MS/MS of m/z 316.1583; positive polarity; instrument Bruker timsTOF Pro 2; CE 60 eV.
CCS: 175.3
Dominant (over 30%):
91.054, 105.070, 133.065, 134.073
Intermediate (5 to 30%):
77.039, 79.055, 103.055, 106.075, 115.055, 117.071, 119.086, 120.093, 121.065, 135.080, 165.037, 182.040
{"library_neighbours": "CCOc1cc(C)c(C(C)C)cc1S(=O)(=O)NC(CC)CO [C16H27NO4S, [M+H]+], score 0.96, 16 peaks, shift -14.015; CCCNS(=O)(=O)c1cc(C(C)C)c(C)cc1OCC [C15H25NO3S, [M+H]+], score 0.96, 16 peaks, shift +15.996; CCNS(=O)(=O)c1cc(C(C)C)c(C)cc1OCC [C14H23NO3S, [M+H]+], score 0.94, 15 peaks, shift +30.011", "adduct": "[M+H]+", "neutral_mass": "315.1504", "formula": "C15H25NO4S", "groups": "alcohol; sulfonamide; benzene ring", "smiles": "CCOc1cc(C)c(C(C)C)cc1S(=O)(=O)NCCCO"}
